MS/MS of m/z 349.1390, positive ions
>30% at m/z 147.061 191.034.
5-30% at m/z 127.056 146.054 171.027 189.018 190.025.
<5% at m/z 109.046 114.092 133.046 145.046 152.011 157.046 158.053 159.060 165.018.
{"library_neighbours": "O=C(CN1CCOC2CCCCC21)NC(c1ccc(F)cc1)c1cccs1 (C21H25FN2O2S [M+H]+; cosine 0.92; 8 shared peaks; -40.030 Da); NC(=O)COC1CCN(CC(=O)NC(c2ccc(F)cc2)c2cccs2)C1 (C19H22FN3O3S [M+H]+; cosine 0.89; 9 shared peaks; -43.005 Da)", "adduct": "[M+H]+", "formula": "C18H21FN2O2S", "smiles": "O=C(CN1CCCC(O)C1)NC(c1ccc(F)cc1)c1cccs1", "instrument": "Bruker timsTOF Pro 2", "collision_energy": "60 eV", "ccs": "188.1"}
